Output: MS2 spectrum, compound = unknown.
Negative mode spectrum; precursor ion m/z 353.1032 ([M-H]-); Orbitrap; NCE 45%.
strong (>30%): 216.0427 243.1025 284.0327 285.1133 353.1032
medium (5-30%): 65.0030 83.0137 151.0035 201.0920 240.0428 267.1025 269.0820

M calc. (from [M-H]-): 353.1032 + 1.0073 = 354.1105 Da
The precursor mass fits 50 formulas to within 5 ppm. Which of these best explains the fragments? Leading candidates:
C11H20FN4O6P +0.1 ppm, 76%
C20H18O6 +0.4 ppm, 100%
C18H20F2O3S +1.0 ppm, 100%
C10H16F2N6O6 +1.5 ppm, 74%
C13H18N6O4S -1.5 ppm, 79%
Candidate C20H18O6 preferred (+0.4 ppm, RDBE 12); candidates such as C18H20F2O3S achieve the same coverage only with more heteroatom kinds.
Candidate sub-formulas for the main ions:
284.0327 C15H8O6-, loss of C5H9
240.0428 C14H8O4-, loss of C6H9O2
151.0035 C7H3O4-, loss of C13H14O2; flavonoid A-ring RDA ion (1,3A-)
Give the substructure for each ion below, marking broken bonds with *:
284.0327 *c1c(O)ccc(-c2coc3cc(O)cc(O)c3c2=O)c1O
Assigned: Licoisoflavone A / C20H18O6 / CC(C)=CCc1c(O)ccc(-c2coc3cc(O)cc(O)c3c2=O)c1O
Which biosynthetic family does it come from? Shikimates and Phenylpropanoids > Isoflavonoids
Natural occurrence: Lupinus albus, Sophora moorcroftiana, Lupinus angustifolius and 7 more
